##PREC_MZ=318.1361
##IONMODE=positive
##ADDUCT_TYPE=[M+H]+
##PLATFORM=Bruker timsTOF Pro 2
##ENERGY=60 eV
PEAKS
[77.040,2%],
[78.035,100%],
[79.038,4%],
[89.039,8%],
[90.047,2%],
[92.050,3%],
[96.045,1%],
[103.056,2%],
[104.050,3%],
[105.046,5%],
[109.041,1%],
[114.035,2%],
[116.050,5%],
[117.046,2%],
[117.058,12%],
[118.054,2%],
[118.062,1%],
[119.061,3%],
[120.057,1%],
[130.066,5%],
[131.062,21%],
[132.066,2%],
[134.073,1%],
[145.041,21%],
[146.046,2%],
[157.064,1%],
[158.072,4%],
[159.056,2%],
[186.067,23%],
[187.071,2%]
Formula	C18H15N5O
Smiles	Cc1c(C#N)cccc1NC(=O)c1cnn(-c2ccccn2)c1C
